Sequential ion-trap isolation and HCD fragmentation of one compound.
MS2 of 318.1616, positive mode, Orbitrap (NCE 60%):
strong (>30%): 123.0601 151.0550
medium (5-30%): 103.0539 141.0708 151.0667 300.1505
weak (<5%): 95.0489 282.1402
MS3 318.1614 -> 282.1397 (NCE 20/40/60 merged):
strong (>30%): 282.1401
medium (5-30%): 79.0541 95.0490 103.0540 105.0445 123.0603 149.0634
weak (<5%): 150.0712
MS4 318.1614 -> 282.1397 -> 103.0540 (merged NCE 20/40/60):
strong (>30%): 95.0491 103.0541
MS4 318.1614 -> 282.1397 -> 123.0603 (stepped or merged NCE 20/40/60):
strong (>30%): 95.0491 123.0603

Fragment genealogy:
C17H21FN3O2+ -(H4O2)-> C17H17FN3+ -(C9H10FN3)-> C8H7+
C17H21FN3O2+ -(H4O2)-> C17H17FN3+ -(C9H9N3)-> C8H8F+
Q: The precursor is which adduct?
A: [M+H]+
Q: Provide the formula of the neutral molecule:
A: C17H20FN3O2
Q: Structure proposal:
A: Cc1cc(C(=O)Nc2cc(C3CCOCC3)[nH]n2)cc(C)c1F
